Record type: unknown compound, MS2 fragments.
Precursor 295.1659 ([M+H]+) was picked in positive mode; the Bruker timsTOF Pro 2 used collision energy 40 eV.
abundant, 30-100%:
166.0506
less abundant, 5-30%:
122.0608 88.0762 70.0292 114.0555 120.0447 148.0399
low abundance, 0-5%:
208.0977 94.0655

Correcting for [M+H]+, the parent compound comes out at 295.1659 - 1.0073 = 294.1586 Da.
At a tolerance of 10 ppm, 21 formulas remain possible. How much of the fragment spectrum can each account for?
C8H22N8O2S -0.1 ppm, 86%
C15H22N2O4 +2.3 ppm, 100%
C13H24F2N2OS +3.0 ppm, 82%
C10H23ClN6O2 +5.2 ppm, 85%
C13H19FN6O -6.2 ppm, 30%
Selected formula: C15H22N2O4 (error +2.3 ppm, RDBE 6).
Interpreting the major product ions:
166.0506 C8H8NO3+, loss of C7H15NO
148.0399 C8H6NO2+, loss of C7H17NO2
122.0608 C7H8NO+, loss of C8H15NO3
120.0447 C7H6NO+, loss of C8H17NO3
114.0555 C5H8NO2+, loss of C10H15NO2
88.0762 C4H10NO+, loss of C11H13NO3
70.0292 C3H4NO+, loss of C12H19NO3
Final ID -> c1(C(=O)OC(C)C)c(C)[nH]c(C(=O)N2CCOCC2)c1C | C15H22N2O4
